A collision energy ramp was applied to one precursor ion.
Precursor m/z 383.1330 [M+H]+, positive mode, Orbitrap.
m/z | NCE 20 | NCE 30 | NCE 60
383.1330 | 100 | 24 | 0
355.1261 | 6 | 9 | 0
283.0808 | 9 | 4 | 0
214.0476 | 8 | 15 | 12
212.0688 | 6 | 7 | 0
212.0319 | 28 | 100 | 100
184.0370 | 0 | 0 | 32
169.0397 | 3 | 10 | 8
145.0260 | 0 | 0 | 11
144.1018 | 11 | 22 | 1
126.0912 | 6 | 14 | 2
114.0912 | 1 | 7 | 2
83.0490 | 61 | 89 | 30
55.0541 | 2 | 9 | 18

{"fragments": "145.0260 C7H4F3+, 144.1018 C7H14NO2+, 126.0912 C7H12NO+, 83.0490 C5H7O+, 55.0541 C4H7+", "formula": "C17H17F3N4O3", "smiles": "O=C(c1cn(-c2cccc(C(F)(F)F)c2)nn1)N1CCOCC12CCOC2"}
